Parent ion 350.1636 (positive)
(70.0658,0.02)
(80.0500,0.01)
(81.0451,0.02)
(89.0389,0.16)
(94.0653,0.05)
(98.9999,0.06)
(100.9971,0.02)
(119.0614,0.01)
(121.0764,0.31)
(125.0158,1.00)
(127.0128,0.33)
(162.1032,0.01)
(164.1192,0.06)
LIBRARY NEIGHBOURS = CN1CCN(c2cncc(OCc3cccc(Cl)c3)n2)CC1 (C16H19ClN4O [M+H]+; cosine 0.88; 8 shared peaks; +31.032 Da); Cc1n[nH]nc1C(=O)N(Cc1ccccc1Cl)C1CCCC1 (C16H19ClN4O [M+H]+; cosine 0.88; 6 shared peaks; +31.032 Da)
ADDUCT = [M+H]+
NEUTRAL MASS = 349.1557
FORMULA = C18H24ClN3O2
FRAGMENTS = 125.0158 C7H6Cl+; 121.0764 C7H9N2+; 94.0653 C6H8N+; 89.0389 C7H5+
GROUPS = alcohol; tertiary amine; benzene ring; piperidine; pyrazole; aryl chloride
SMILES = OC(COCc1ccc(Cl)cc1)CN1CCC(c2ccn[nH]2)CC1
INSTRUMENT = Bruker timsTOF Pro 2
COLLISION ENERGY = 60 eV
CCS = 177.0
